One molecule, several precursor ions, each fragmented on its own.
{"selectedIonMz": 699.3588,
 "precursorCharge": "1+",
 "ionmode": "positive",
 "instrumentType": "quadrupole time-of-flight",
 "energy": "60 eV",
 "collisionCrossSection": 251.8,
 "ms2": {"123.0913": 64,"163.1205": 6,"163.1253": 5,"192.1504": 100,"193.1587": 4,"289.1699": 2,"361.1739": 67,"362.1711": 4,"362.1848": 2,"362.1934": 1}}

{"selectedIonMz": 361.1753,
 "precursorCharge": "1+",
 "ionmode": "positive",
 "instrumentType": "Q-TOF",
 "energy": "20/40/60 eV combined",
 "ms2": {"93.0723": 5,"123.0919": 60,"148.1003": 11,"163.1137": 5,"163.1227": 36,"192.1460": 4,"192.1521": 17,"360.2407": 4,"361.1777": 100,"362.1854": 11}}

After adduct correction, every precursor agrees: 338.1848 from 699.3588 as [2M+Na]+; 338.1861 from 361.1753 as [M+Na]+.
FORMULA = C18H22N6O
FRAGMENTS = from the [2M+Na]+ precursor, 361.1739 C18H22N6NaO+, 192.1504 C11H18N3+, 123.0913 C7H11N2+
SMILES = Cc1nn(C)c(C)c1C1CCCN1Cc1nc(-c2ccccn2)no1
NAME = 2-(5-{[2-(1,3,5-trimethyl-1H-pyrazol-4-yl)pyrrolidin-1-yl]methyl}-1,2,4-oxadiazol-3-yl)pyridine
